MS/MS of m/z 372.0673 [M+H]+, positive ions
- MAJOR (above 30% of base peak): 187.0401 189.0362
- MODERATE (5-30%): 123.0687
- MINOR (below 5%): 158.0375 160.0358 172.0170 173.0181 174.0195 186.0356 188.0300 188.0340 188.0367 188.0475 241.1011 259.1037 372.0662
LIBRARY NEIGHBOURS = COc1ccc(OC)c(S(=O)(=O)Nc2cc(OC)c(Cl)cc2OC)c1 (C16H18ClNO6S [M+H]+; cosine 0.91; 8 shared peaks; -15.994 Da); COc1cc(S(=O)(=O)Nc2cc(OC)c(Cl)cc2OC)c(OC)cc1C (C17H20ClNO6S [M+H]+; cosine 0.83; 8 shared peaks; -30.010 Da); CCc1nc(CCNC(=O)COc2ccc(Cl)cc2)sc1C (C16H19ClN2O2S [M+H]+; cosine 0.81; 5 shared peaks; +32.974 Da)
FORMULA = C16H18ClNO5S
FRAGMENTS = 188.0367 C7H10NO3S+; 158.0375 C7H9ClNO+; 123.0687 C7H9NO+
SMILES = COc1cc(NS(=O)(=O)c2cc(C)ccc2OC)c(OC)cc1Cl
INSTRUMENT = Bruker timsTOF Pro 2
COLLISION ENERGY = 20 eV
CCS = 177.8
